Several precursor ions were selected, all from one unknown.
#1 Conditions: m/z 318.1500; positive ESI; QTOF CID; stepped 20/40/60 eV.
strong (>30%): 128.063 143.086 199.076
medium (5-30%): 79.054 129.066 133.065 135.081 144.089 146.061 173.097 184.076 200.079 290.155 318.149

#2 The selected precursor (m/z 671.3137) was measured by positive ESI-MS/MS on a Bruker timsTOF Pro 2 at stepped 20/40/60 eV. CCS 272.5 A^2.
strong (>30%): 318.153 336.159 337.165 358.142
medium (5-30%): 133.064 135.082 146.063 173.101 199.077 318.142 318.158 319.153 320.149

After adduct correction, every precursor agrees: 335.1533 from 318.1500 as [M+H-H2O]+; 335.1532 from 671.3137 as [2M+H]+.
1. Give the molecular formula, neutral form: C21H21NO3
2. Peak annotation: from the [M+H-H2O]+ precursor, 199.076 C13H11O2+; 146.061 C9H8NO+; 143.086 C11H11+; 133.065 C9H9O+; 128.063 C10H8+
3. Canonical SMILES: O=C(Nc1cc(CO)ccc1C)c1ccc(-c2ccc(CC)cc2)o1
